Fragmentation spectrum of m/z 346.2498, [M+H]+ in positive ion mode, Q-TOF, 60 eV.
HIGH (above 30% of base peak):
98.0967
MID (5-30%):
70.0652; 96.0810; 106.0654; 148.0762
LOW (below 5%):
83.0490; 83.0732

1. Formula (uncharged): C20H31N3O2
2. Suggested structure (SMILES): CC(=O)Nc1cccc(CN(C)C2CCN(CC3CCOC3)CC2)c1
